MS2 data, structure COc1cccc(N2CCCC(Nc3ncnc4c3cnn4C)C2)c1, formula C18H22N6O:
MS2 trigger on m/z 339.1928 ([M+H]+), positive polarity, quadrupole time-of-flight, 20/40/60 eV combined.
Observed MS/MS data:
**strong [>30%]** 190.1233 [C12H16NO+] 216.1251 [C11H14N5+] 339.1939 [C18H23N6O+]
**medium [5-30%]** 134.0605 [C8H8NO+] 162.0902 [C10H12NO+] 174.0795 [C8H8N5+] 175.0973 [C9H11N4+] 188.1025
